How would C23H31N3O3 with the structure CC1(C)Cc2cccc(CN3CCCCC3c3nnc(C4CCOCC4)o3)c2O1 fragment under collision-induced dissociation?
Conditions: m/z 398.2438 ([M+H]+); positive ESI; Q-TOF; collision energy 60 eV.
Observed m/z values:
91.0554 (15) (C7H7+), 105.0710 (5) (C8H9+), 119.0499 (54) (C8H7O+), 133.0657 (4) (C9H9O+), 133.1018 (4) (C10H13+), 143.0866 (3) (C11H11+), 146.0736 (2) (C8H8N3+), 161.0968 (100) (C11H13O+)
CCS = 200.9
